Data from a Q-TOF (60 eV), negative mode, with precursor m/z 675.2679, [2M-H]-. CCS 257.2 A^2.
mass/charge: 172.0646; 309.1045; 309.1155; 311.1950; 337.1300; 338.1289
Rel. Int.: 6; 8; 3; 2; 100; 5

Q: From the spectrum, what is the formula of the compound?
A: C18H18N4O3
